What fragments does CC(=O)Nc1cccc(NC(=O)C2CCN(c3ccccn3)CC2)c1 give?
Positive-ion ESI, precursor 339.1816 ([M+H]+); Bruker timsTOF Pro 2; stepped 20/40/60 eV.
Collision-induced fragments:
78.0345:12 107.0610:77 133.0767:20 159.0921:10 161.1078:31 189.1028:100 339.1823:68
